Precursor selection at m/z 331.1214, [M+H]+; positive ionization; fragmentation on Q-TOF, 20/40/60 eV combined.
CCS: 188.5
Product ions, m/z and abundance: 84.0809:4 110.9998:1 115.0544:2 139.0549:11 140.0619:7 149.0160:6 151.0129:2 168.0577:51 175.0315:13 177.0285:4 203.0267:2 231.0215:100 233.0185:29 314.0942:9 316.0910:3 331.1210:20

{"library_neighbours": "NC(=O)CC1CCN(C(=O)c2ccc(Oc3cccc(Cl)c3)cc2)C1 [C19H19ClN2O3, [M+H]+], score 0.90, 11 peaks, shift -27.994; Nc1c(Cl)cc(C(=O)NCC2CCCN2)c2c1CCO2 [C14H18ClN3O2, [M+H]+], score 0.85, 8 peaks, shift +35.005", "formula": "C18H19ClN2O2", "fragments": "314.0942 C18H17ClNO2+, 231.0215 C13H8ClO2+, 175.0315 C11H8Cl+, 140.0619 C11H8+, 139.0549 C11H7+, 84.0809 C5H10N+", "diagnostic_ions": "84.0809 = tetrahydropyridinium (piperidine type)", "rdbe": "10", "smiles": "NC1CCCN(C(=O)c2ccc(Oc3cccc(Cl)c3)cc2)C1"}
